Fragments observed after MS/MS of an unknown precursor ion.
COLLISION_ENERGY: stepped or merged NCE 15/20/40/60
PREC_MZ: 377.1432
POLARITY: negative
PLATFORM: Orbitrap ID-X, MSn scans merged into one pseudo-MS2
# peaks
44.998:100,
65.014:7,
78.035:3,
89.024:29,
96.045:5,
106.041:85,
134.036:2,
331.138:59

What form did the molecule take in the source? [M+HCOO]-
Uncharged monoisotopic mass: 332.1449
Ion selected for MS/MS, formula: C18H19F2N4O3-
Label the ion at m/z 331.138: C17H17F2N4O-
Empirical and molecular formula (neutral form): C17H18F2N4O
Rings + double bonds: 10
Contained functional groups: amide, secondary amine, benzene ring, piperidine, pyrazole, aryl fluoride
What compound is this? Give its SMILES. O=C(C1NCc2[nH]ncc21)N1CCC(c2cccc(F)c2F)CC1
